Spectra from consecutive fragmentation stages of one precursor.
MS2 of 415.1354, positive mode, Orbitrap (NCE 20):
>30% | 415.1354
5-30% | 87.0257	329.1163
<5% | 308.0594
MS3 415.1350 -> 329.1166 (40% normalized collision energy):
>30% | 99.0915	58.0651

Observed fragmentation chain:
C18H27N2O5S2+ -(C4H6S)-> C14H21N2O5S+
Adduct: [M+H]+
Formula: C18H26N2O5S2
Smiles: COC(=O)c1ccc(OC)c(S(=O)(=O)N2CCCN(C3CCSC3)CC2)c1
